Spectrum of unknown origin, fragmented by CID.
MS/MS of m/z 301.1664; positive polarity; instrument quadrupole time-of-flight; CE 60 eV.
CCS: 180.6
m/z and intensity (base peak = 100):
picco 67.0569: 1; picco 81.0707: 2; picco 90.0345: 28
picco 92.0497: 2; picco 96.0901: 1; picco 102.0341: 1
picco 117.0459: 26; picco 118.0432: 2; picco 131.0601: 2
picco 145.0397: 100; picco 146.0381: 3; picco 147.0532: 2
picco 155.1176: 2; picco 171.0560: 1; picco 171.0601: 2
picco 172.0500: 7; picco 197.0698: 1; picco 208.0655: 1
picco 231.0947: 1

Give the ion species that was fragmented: [M+H]+
Which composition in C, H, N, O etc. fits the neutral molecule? C16H20N4O2
Give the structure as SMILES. NCC(NC(=O)c1nc2ccccc2c(=O)[nH]1)C1CCCC1
Best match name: N-(2-amino-1-cyclopentylethyl)-4-oxo-3,4-dihydroquinazoline-2-carboxamide
